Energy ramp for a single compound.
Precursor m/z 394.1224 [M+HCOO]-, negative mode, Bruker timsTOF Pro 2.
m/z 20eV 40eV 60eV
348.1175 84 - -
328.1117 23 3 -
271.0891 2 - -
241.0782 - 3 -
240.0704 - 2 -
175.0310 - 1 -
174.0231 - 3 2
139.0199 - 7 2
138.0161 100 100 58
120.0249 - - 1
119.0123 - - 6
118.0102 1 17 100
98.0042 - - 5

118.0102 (C7HFN-) becomes the base peak at high energy, while 138.0161 (C7H2F2N-) holds that role at low energy.
Question: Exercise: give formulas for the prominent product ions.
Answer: 348.1175 C17H16F2N3O3-, 138.0161 C7H2F2N-, 118.0102 C7HFN-
Question: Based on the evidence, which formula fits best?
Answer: C17H17F2N3O3
Question: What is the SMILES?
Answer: CNC(=O)C12CCOCC1CN(C(=O)c1c(F)cc(C#N)cc1F)C2
